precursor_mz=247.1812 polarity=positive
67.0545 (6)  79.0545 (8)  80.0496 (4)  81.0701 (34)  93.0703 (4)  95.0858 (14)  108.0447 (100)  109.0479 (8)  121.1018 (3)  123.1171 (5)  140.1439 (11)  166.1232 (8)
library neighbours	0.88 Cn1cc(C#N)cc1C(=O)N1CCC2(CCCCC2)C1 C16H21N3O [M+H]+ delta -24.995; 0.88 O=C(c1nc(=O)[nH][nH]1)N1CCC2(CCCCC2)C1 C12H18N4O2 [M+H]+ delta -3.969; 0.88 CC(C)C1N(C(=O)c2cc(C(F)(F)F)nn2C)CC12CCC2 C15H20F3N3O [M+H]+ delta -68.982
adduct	[M+H]+
neutral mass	246.1732
candidate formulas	C12H23FN2O2 (-1.8 ppm), C15H22N2O (+2.9 ppm), C13H27O2P (-3.8 ppm), C8H19FN8 (+9.2 ppm); 5 CHNOPSFCl formulas within 10 ppm
formula	C15H22N2O
fragments	166.1232 C10H16NO+, 140.1439 C9H18N+, 123.1171 C9H15+, 108.0447 C6H6NO+, 95.0858 C7H11+, 81.0701 C6H9+, 79.0545 C6H7+, 67.0545 C5H7+
rdbe	6
smiles	Cc1[nH]ccc1C(=O)N1CCC2(CCCC2)CC1
instrument	Bruker timsTOF Pro 2
collision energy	40 eV
ccs	159.9
